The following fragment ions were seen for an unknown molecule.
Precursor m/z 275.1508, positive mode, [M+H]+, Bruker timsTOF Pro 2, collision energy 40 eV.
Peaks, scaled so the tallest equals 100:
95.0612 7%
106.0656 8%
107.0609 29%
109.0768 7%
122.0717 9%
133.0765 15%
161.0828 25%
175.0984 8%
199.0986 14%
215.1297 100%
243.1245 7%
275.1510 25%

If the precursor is [M+H]+, then M = 275.1508 - 1.0073 = 274.1435 Da.
Considering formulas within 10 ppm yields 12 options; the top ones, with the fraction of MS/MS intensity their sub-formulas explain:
C14H18N4O2 +2.0 ppm, 100%
C11H19FN4O3 -2.2 ppm, 73%
C9H19ClN8 +5.1 ppm, 26%
C9H18F4N4O +6.7 ppm, 53%
C13H22O6 +6.9 ppm, 47%
Taking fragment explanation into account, C14H18N4O2 ranks highest (+2.0 ppm; RDBE 8).
Annotated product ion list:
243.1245 C13H15N4O+, loss of methanol (CH4O)
215.1297 C12H15N4+, loss of C2H4O2
199.0986 C11H11N4+, loss of C3H8O2
175.0984 C9H11N4+, loss of C5H8O2
161.0828 C8H9N4+, loss of C6H10O2
122.0717 C6H8N3+, loss of C8H11NO2
107.0609 C6H7N2+, loss of C8H12N2O2
Substructure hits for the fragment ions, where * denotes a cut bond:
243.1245 *C(=O)C1CCc2nnc(-c3cccn3C)n2CC1
215.1297 *C1CCc2nnc(-c3cccn3C)n2CC1
199.0986 *C1CCc2nnc(-c3cccn3*)n2CC1
Compound: n1nc(-c2cccn2C)n2c1CCC(C(=O)OC)CC2; Formula: C14H18N4O2
